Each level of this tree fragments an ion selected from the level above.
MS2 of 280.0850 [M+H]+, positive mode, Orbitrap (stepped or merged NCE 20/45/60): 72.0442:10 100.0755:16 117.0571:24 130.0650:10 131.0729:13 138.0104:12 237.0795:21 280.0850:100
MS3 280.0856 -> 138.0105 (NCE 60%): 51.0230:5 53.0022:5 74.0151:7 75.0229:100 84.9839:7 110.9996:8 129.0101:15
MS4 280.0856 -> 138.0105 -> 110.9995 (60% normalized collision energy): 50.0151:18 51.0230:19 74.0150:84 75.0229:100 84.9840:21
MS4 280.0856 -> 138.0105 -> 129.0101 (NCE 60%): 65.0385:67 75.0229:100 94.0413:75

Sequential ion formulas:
C13H15ClN3O2+ -(C6H10N2O2)-> C7H5ClN+ -(CHN)-> C6H4Cl+
Question: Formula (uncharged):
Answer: C13H14ClN3O2
Question: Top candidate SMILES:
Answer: O=C1N=C(N2CCOCC2)CN1c1ccc(Cl)cc1
Question: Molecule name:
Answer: Imepitoin
